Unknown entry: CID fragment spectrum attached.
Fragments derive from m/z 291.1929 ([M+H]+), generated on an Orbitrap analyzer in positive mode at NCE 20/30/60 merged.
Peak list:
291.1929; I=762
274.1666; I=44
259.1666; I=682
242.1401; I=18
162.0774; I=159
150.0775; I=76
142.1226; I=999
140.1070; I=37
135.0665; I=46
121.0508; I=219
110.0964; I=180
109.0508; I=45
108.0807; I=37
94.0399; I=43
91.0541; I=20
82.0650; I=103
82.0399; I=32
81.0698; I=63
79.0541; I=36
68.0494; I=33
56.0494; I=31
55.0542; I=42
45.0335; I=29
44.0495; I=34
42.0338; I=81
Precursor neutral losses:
CH4O (methanol) to 259.1666
Which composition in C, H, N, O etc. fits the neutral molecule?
C14H22N6O
Structure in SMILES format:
n1nc2c(NCC3(COC)CCNCC3)nccn2c1C
